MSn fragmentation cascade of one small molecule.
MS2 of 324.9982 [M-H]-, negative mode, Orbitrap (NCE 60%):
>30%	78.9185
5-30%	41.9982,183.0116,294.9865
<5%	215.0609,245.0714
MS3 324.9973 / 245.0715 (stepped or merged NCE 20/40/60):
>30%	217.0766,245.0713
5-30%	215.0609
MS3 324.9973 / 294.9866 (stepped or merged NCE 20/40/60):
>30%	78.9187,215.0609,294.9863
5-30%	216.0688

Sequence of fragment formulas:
C16H10BrN2O-, minus BrH gives C16H9N2O-
C16H10BrN2O-, minus CH2O gives C15H8BrN2-
formula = C16H11BrN2O
class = Benzazepines
smiles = O=C1Cc2c([nH]c3ccc(Br)cc23)-c2ccccc2N1
name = kenpaullone
